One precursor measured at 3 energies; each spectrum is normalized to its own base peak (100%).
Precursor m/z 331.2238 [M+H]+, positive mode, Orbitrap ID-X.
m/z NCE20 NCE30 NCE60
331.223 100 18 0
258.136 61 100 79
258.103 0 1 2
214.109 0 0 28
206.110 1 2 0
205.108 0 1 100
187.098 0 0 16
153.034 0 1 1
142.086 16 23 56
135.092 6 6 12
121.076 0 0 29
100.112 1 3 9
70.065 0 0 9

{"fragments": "258.136 C13H16N5O+; 214.109 C11H12N5+; 187.098 C10H11N4+", "formula": "C17H26N6O", "name": "N-[2-(DIETHYLAMINO)ETHYL]-7-(PYRROLIDIN-1-YL)PYRAZOLO[1,5-A]PYRIMIDINE-5-CARBOXAMIDE", "smiles": "CCN(CC)CCNC(=O)c1cc(N2CCCC2)n2nccc2n1"}
